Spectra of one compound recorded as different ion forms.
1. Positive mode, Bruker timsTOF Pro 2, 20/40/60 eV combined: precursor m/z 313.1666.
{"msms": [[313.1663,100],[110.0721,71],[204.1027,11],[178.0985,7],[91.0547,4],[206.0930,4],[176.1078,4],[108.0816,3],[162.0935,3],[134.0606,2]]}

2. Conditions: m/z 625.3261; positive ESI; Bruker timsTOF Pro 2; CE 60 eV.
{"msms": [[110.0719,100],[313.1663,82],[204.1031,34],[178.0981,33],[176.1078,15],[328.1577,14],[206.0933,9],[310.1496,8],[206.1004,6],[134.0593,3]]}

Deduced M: 312.1593 from 313.1666 as [M+H]+; 312.1594 from 625.3261 as [2M+H]+.
Top-ranked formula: C17H20N4O2
Identify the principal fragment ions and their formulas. from the [2M+H]+ precursor, 313.1663 C17H21N4O2+; 204.1031 C12H14NO2+; 178.0981 C9H12N3O+; 176.1078 C11H14NO+; 110.0719 C5H8N3+
Best-matching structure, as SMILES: Cc1ccccc1NC(=O)C1CCC(=O)N(c2cnn(C)c2)C1
